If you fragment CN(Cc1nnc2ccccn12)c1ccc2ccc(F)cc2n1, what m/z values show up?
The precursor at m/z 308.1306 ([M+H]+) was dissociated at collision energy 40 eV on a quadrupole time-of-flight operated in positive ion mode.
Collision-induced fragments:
abundant [over 30%] | 132.0560
less abundant [5 to 30%] | 78.0337 / 146.0403 / 189.0827
low abundance [up to 5%] | 162.0719
